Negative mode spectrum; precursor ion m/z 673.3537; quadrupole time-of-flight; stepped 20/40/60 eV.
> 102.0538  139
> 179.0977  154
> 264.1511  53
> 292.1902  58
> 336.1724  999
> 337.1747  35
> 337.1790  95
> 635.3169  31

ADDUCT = [2M-H]-
FORMULA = C17H24FN3O3
PRECURSOR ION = C34H47F2N6O6-
RDBE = 7
SMILES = CC(C(=O)N(C)C(C)C(=O)O)N1CCN(c2ccc(F)cc2)CC1
